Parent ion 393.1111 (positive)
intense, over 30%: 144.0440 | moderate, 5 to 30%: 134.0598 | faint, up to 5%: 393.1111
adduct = [M+H]+
formula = C21H17ClN4O2
fragments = 144.0440 C9H6NO+
rdbe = 15
smiles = O=C(c1cccc2[nH]ccc12)N1CCCC1c1nc(-c2cccc(Cl)c2)no1
name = 4-{2-[3-(3-CHLOROPHENYL)-1,2,4-OXADIAZOL-5-YL]PYRROLIDINE-1-CARBONYL}-1H-INDOLE
instrument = Orbitrap ID-X
collision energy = NCE 15/20/60 merged
